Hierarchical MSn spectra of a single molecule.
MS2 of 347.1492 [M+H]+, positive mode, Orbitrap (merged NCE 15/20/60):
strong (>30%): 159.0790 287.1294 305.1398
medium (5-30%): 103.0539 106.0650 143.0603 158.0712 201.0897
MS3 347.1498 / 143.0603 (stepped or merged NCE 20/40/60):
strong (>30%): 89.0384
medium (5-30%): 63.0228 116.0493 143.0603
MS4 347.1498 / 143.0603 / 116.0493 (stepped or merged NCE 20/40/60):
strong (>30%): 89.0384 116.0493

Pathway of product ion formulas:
C20H19N4O2+, minus C11H12N2O2 gives C9H7N2+, minus CHN gives C8H6N+
Question: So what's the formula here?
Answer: C20H18N4O2
Question: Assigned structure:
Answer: CC(=O)N1c2nc(-c3ccccc3)cn2N(C(C)=O)C1c1ccccc1
